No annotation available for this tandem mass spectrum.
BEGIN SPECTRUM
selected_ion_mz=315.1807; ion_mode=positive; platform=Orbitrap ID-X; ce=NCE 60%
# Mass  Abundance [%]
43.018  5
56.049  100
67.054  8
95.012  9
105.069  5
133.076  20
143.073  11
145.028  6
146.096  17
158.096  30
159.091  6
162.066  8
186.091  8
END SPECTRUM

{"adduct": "[M+H]+", "formula": "C17H22N4O2", "smiles": "Cc1nc2ccccc2n1C1CN(C(=O)NCC2CCCO2)C1"}
